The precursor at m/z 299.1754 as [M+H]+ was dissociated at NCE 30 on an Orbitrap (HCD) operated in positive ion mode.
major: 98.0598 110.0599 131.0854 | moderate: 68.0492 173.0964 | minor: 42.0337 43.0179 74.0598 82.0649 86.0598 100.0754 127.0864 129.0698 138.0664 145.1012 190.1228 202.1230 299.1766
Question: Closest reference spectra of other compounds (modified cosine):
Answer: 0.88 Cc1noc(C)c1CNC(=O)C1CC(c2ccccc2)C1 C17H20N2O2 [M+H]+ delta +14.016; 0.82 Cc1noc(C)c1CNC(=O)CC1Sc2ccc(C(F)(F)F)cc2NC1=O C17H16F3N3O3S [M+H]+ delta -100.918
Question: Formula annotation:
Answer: C18H22N2O2
Question: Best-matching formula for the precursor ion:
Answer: C18H23N2O2+
Question: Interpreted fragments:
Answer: 131.0854 C10H11+, 110.0599 C6H8NO+, 98.0598 C5H8NO+
Question: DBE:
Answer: 9
Question: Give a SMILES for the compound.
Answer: Cc1noc(C)c1CNC(=O)CC1CCCc2ccccc21
